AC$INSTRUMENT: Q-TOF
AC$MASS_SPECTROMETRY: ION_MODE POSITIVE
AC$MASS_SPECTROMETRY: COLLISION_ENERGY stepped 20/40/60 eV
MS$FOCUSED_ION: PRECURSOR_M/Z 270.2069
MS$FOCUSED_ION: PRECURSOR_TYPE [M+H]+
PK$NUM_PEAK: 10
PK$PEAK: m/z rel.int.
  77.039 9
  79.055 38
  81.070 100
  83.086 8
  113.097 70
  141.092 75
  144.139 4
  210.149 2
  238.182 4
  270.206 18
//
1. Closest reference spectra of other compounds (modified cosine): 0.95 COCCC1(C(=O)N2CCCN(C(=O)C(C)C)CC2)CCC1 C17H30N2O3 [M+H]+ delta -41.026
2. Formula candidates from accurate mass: C15H27NO3 (+2.0 ppm), C13H24FN5 (-7.2 ppm), C8H24FN7O2 (+7.7 ppm)
3. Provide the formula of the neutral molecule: C15H27NO3
4. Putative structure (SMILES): COCCC1(C(=O)N(C)CC2CCCCO2)CCC1
